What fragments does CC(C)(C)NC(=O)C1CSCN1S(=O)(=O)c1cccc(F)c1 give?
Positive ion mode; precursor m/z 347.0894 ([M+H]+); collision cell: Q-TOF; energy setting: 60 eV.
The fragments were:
95.030:100[C6H4F+] 86.006:14[C3H4NS+] 75.023:9[C6H3+] 74.016:6 88.022:4[C3H6NS+] 123.036:3 142.996:2[C6H4FOS+]
